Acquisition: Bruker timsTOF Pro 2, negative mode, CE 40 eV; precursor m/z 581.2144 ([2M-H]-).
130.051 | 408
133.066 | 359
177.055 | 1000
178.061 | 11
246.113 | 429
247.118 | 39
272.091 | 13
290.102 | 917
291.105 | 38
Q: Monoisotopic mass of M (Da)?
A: 291.1107
Q: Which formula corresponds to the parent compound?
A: C15H17NO5
Q: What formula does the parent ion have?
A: C30H33N2O10-
Q: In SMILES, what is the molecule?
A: C1(C(=O)O)COCCN1C(=O)C1CCOc2ccccc21
